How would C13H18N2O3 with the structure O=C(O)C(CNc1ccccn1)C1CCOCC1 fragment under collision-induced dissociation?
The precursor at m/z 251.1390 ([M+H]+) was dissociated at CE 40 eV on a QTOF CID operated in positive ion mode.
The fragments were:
# Dominant [> 30 %]
107.0607 [C6H7N2+]
# Intermediate [5–30 %]
78.0340 [C5H4N+], 95.0493 [C6H7O+]
# Minor [≤ 5 %]
80.0496 [C5H6N+]
